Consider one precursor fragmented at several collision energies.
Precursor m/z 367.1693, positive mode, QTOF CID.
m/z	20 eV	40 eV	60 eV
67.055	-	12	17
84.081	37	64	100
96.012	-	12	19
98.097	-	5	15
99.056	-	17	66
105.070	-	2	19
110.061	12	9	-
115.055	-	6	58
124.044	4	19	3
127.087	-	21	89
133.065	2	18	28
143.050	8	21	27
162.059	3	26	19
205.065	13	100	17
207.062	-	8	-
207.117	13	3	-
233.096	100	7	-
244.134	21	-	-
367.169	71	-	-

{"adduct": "[M+H]+", "fragments": "244.134 C15H18NO2+, 162.059 C6H12NO2S+, 143.050 C10H7O+, 133.065 C9H9O+, 124.044 C3H10NO2S+, 115.055 C9H7+, 110.061 C6H8NO+, 105.070 C8H9+", "formula": "C18H26N2O4S", "name": "N-ethyl-N-[1-(2-hydroxy-2,3-dihydro-1H-indene-2-carbonyl)piperidin-4-yl]methanesulfonamide", "smiles": "c1cccc2c1CC(O)(C(=O)N1CCC(N(CC)S(C)(=O)=O)CC1)C2"}
